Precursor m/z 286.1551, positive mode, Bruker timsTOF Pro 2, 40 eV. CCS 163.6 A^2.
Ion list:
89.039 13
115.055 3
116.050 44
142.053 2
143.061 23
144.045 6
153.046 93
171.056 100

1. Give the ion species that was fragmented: [M+H]+
2. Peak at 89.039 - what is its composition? C7H5+
3. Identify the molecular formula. C16H19N3O2
4. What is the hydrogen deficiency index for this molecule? 9
5. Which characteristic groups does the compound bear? amide, benzene ring, pyrazole
6. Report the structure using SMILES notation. C1C(C)OCCCN1C(=O)c1ccccc1-c1cn[nH]c1
7. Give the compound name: 2-methyl-4-[2-(1H-pyrazol-4-yl)benzoyl]-1,4-oxazepane
